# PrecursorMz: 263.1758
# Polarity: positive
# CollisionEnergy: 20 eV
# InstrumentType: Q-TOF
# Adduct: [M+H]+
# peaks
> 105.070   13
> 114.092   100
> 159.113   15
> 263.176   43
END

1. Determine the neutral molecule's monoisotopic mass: 262.1681
2. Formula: C15H22N2O2
3. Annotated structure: C(C(=O)NC(C)c1ccccc1)N1CCCC1CO
4. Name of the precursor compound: 2-[(2S)-2-(hydroxymethyl)pyrrolidin-1-yl]-N-(1-phenylethyl)acetamide
